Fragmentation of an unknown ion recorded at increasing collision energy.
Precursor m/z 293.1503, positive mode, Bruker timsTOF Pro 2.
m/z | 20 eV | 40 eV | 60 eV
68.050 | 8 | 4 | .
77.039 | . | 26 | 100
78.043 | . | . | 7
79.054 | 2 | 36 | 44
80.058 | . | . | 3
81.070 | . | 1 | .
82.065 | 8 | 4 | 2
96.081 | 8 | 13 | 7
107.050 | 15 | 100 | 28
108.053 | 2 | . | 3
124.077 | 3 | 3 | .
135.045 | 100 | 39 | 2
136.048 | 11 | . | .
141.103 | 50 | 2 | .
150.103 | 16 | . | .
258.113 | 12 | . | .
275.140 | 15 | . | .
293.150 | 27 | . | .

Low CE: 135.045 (C8H7O2+) most intense. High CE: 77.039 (C6H5+) most intense.
1. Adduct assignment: [M+H]+
2. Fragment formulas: 275.140 C15H19N2O3+; 258.113 C15H16NO3+; 141.103 C7H13N2O+; 135.045 C8H7O2+; 107.050 C7H7O+; 96.081 C6H10N+; 79.054 C6H7+; 77.039 C6H5+
3. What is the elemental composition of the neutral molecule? C15H20N2O4
4. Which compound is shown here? 2-[1-(2-cyclopropylfuran-3-carbonyl)-3-hydroxypiperidin-3-yl]acetamide
5. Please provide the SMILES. C1CCC(O)(CC(N)=O)CN1C(=O)c1ccoc1C1CC1
